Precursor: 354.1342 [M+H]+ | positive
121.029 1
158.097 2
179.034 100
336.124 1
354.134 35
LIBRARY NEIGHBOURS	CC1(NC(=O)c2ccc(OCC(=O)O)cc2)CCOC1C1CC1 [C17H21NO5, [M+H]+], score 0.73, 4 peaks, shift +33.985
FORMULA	C20H19NO5
FRAGMENTS	179.034 C9H7O4+
GROUPS	carboxylic acid, amide, benzene ring, pyrrolidine
SMILES	O=C(O)COc1ccc(C(=O)N2CCC3(C2)OCc2ccccc23)cc1
INSTRUMENT	Bruker timsTOF Pro 2
COLLISION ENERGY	20 eV
CCS	189.4
